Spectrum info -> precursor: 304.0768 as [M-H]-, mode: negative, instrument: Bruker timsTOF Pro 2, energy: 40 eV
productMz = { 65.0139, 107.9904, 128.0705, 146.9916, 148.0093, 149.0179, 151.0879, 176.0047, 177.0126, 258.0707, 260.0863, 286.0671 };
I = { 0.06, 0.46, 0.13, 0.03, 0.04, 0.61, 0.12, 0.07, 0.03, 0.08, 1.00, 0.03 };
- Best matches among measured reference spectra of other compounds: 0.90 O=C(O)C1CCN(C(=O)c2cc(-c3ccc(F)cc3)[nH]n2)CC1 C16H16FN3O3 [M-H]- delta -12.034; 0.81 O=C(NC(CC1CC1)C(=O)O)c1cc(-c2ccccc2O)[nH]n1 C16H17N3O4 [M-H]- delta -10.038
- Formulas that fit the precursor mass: C14H15N3O3S (+2.2 ppm), C10H19F3NO2PS (+4.8 ppm), C11H19N3O3S2 (-8.9 ppm); 51 CHNOPSFCl formulas within 10 ppm
- Predicted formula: C14H15N3O3S
- Losses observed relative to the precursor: CO2 (carbon dioxide) to 260.0863, CH2O2 (formic acid (or H2O + CO)) to 258.0707
- What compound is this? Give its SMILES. O=C(O)C1CCN(C(=O)c2cc(-c3cccs3)[nH]n2)CC1
